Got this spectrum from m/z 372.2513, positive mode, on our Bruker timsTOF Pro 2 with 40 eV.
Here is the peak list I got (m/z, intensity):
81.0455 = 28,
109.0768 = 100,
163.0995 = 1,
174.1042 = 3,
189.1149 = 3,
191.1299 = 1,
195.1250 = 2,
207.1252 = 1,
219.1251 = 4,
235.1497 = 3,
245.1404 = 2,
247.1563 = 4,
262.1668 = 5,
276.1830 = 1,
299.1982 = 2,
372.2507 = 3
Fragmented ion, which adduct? [M+H]+. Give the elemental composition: C19H29N7O. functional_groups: amide; secondary amine; aniline nitrogen; pyrrolidine; pyrazole; pyrimidine. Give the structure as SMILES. CCn1nccc1CNC1CCN(c2nc(C(=O)N(C)C)nc(C)c2C)C1.
